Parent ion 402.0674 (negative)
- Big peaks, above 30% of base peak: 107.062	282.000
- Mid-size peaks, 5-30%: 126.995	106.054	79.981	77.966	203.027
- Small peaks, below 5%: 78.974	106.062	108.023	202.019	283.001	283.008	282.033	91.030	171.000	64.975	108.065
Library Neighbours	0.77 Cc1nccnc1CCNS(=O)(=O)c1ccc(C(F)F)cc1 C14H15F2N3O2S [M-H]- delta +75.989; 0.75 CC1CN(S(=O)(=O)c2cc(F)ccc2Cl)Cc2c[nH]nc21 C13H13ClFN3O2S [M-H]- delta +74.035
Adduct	[M-H]-
Formula	C19H18ClN3O3S
Precursor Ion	C19H17ClN3O3S-
Smiles	O=S(=O)(c1ccc(Oc2ccccc2Cl)cc1)N1CCCC1c1ncc[nH]1
Name	2-{1-[4-(2-chlorophenoxy)benzenesulfonyl]pyrrolidin-2-yl}-1H-imidazole
Instrument	Bruker timsTOF Pro 2
Collision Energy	60 eV
Ccs	187.7
